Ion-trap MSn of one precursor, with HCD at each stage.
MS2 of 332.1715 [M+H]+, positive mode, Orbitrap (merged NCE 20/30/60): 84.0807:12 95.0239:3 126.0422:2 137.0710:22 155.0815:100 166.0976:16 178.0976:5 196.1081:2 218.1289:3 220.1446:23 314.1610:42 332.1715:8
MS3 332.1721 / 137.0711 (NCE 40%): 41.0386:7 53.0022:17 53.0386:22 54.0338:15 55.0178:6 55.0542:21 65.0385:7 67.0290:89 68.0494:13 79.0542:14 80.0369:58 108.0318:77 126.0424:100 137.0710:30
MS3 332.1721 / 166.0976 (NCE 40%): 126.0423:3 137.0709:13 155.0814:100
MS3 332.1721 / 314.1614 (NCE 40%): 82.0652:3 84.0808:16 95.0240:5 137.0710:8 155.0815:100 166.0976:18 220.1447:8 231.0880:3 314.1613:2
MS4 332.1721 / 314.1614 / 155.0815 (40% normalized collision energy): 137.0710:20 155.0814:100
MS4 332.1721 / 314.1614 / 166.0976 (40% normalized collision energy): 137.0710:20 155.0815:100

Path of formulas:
C16H22N5O3+, minus C9H13N3O2 gives C7H9N2O+
C16H22N5O3+, minus C8H10N2O2 gives C8H12N3O+
C16H22N5O3+, minus H2O gives C16H20N5O2+, minus C9H9N3 gives C7H11N2O2+
C16H22N5O3+, minus H2O gives C16H20N5O2+, minus C8H8N2O gives C8H12N3O+
Question: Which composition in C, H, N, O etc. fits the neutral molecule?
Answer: C16H21N5O3
Question: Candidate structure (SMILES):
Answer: n1[nH]c(CCC)cc1C(=O)N1CCC(n2cc(C(=O)O)cn2)CC1
